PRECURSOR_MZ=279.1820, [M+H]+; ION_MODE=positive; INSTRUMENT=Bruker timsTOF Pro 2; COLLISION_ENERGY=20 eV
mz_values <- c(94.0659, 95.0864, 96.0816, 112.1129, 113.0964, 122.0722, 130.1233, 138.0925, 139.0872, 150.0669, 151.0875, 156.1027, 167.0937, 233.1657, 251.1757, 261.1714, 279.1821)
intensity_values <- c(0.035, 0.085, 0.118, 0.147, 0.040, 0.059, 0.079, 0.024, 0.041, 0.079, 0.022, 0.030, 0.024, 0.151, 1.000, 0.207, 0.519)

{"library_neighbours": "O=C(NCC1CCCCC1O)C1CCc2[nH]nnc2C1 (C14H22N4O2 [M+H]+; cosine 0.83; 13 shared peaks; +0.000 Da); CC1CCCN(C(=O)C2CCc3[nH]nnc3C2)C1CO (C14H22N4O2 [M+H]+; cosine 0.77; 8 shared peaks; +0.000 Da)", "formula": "C14H22N4O2", "fragments": "261.1714 C14H21N4O+, 150.0669 C7H8N3O+, 112.1129 C7H14N+, 96.0816 C6H10N+, 95.0864 C7H11+", "smiles": "CCC1(CO)CCCN1C(=O)C1CCc2[nH]nnc2C1"}
